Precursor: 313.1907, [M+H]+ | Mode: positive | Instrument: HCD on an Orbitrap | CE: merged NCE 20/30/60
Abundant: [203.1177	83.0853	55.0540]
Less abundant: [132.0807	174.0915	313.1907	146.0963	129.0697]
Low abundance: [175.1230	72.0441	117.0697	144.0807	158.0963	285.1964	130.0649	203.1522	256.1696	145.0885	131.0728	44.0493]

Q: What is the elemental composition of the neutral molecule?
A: C19H24N2O2
Q: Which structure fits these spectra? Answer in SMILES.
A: O=C(C1CCCCC1)N1CC(=O)N2CCc3ccccc3C2C1
Q: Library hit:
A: Praziquantel
